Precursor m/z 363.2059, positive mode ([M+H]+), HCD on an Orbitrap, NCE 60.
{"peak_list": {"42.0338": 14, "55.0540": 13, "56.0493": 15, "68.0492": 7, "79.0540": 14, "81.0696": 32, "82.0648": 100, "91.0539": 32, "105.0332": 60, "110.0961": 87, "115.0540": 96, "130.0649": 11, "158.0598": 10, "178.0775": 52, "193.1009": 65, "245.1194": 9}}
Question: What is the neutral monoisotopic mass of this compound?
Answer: 362.1994
Question: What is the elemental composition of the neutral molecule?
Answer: C23H26N2O2
Question: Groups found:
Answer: tertiary amine; carbamate; benzene ring; piperidine
Question: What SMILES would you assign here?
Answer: O=C(OC1CN2CCC1CC2)N1CCc2ccccc2C1c1ccccc1
Question: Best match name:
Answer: Solifenacin
